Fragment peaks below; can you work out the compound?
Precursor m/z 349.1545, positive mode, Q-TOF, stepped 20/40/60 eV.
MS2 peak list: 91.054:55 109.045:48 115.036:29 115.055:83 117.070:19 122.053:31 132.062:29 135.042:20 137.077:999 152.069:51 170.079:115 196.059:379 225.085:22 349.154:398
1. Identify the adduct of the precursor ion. [M+H]+
2. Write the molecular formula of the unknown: C16H20F4N2O2
3. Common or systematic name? N-[(4-fluoro-3,5-dimethylphenyl)methyl]-4-hydroxy-4-(trifluoromethyl)piperidine-1-carboxamide
4. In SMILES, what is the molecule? Cc1cc(CNC(=O)N2CCC(O)(C(F)(F)F)CC2)cc(C)c1F
